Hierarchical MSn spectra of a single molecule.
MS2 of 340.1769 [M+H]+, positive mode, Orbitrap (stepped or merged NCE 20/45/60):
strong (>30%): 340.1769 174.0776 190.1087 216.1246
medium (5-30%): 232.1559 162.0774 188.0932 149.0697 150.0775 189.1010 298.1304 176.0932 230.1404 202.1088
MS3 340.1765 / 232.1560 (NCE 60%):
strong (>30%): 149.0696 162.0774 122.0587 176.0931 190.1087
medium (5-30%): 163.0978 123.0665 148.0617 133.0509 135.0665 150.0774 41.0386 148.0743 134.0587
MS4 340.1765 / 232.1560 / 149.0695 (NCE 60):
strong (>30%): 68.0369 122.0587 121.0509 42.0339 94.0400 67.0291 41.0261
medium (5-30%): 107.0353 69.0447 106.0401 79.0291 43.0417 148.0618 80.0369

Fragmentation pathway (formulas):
C18H22N5O2+, minus C6H4O2 gives C12H18N5+, minus C6H11 gives C6H7N5+
1. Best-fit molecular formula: C18H21N5O2
2. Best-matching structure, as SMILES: CCCN(CC1COc2ccccc2O1)c1ncnc2c1ncn2C
